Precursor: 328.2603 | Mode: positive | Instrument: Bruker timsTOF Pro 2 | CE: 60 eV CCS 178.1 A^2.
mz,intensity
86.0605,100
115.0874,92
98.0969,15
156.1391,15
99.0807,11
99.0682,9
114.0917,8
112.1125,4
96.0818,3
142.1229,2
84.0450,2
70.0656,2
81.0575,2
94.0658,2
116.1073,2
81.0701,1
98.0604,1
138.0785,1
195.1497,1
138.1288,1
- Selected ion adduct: [M+H]+
- Which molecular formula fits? C17H33N3O3
- Which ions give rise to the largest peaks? 156.1391 C9H18NO+; 115.0874 C5H11N2O+; 99.0807 C6H11O+; 98.0969 C6H12N+; 86.0605 C4H8NO+
- Double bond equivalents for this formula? 3
- Report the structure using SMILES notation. CC1CN(C(C)CNC(=O)CNC(=O)CC(C)(C)C)CC(C)O1
